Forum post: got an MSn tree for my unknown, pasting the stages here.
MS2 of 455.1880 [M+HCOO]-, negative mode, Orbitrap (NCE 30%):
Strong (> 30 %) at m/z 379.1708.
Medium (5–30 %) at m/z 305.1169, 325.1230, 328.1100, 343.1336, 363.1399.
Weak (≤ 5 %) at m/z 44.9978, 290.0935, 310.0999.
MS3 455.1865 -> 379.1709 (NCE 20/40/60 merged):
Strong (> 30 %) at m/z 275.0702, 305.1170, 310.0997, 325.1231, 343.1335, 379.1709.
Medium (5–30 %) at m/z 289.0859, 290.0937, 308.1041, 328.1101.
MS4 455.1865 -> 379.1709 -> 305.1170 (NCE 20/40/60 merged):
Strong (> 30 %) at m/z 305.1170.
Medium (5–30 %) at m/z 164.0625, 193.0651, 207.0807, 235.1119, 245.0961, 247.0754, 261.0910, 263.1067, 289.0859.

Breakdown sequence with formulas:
C23H29F2O7- -(C2H4O3)-> C21H25F2O4-
formula	C22H28F2O5
smiles	CC1CC2C3CC(F)C4=CC(=O)C=CC4(C)C3(F)C(O)CC2(C)C1(O)C(=O)CO
